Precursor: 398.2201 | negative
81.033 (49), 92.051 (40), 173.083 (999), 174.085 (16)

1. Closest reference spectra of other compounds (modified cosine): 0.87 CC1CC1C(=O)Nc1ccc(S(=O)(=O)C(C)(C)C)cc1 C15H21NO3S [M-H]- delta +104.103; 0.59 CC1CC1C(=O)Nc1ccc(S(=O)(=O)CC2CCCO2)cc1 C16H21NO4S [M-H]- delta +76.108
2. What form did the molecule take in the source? [M+HCOO]-
3. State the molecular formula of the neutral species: C20H27N5O
4. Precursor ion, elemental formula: C21H28N5O3-
5. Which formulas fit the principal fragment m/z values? 173.083 C9H9N4-
6. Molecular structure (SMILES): CC1(C)C2CCC1(C)C(NC(=O)NCc1nncn1-c1ccccc1)C2
7. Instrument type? Bruker timsTOF Pro 2
8. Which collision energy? 40 eV
9. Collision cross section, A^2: 193.8
